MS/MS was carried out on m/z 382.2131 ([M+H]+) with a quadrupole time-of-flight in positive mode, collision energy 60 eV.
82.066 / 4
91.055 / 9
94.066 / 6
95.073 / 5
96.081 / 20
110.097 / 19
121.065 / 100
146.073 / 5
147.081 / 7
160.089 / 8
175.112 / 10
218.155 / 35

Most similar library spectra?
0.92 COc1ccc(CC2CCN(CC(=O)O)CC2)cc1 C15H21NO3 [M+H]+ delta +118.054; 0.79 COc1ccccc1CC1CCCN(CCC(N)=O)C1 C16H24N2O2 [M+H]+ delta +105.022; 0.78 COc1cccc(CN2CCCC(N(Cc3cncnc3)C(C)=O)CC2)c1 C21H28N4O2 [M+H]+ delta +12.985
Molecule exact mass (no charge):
381.2052
What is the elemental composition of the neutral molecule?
C22H27N3O3
Identify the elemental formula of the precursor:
C22H28N3O3+
Major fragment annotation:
218.155 C14H20NO+; 175.112 C12H15O+; 160.089 C9H10N3+; 147.081 C10H11O+; 121.065 C8H9O+; 110.097 C7H12N+; 96.081 C6H10N+; 91.055 C7H7+
Substructure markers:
121.065 = methoxybenzyl, 91.055 = benzyl/tropylium
double_bond_equivalents:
11
Structure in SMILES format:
COc1ccc(CC2CCN(Cc3nnc(-c4cc(C)oc4C)o3)CC2)cc1
